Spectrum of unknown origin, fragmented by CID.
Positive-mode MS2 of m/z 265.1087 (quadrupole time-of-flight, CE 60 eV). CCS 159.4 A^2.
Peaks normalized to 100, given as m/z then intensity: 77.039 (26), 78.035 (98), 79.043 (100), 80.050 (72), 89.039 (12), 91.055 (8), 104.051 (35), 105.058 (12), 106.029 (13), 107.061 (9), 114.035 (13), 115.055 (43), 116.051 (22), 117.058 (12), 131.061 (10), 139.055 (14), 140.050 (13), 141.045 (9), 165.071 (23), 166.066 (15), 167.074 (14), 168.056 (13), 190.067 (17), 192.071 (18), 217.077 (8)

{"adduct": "[M+H]+", "formula": "C15H12N4O", "smiles": "O=C(Nc1c[nH]nc1-c1ccccc1)c1cccnc1"}
